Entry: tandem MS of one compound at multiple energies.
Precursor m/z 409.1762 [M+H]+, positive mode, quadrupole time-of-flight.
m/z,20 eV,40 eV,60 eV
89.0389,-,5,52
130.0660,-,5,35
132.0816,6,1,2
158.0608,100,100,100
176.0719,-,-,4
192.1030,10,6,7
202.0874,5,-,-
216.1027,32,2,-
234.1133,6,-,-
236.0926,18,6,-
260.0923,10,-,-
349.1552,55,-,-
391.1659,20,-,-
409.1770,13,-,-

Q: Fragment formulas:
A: 391.1659 C23H23N2O4+, 349.1552 C21H21N2O3+, 236.0926 C12H14NO4+, 216.1027 C13H14NO2+, 192.1030 C11H14NO2+, 158.0608 C10H8NO+, 130.0660 C9H8N+, 89.0389 C7H5+
Q: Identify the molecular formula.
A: C23H24N2O5
Q: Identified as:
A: 2-[6,7-dimethoxy-2-(1-methyl-1H-indole-2-carbonyl)-1,2,3,4-tetrahydroisoquinolin-1-yl]acetic acid
Q: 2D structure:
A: COc1cc2c(cc1OC)C(CC(=O)O)N(C(=O)c1cc3ccccc3n1C)CC2
